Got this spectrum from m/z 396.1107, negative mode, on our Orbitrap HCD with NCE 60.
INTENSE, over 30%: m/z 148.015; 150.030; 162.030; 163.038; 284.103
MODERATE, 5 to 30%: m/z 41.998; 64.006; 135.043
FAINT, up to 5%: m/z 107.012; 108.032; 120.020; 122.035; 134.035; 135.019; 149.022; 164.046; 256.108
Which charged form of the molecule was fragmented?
[M-H]-
Formula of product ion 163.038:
C7H5N3O2-
For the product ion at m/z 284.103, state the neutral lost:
C6H5Cl
What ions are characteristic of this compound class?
41.998 = cyanate
Molecular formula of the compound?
C21H20ClN3O3
Equivalents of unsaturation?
13
Predicted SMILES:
COc1ccc(CCN2CC3=C(C2=O)C(c2ccccc2Cl)NC(=O)N3)cc1
